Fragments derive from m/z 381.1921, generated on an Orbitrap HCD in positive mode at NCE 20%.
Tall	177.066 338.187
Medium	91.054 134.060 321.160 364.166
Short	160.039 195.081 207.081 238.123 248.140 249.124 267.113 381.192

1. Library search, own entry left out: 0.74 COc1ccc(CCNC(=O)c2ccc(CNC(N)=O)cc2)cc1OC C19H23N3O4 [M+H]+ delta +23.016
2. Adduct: [M+H]+
3. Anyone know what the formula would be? C21H24N4O3
4. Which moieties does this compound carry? amide, lactam, urea, benzene ring
5. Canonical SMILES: NC(=O)NCc1ccc(C(=O)NCC2CC(=O)N(Cc3ccccc3)C2)cc1
